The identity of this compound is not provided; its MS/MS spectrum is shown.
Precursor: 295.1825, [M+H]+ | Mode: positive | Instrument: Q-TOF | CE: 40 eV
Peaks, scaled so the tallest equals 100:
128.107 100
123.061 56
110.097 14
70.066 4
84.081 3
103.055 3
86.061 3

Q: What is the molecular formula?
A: C16H23FN2O2
Q: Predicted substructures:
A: amide, tertiary amine, benzene ring, morpholine, aryl fluoride
Q: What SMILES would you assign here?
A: Cc1cc(CNC(=O)CN2CC(C)OC(C)C2)ccc1F
